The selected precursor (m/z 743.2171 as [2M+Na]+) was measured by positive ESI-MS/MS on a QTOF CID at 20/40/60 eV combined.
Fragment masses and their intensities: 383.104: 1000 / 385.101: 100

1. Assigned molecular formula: C18H20N2O4S
2. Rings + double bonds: 10
3. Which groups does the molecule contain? amide; methoxy; aniline nitrogen; sulfonamide; benzene ring
4. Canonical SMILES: COc1ccccc1NS(=O)(=O)c1ccc2c(c1)CCCN2C(C)=O
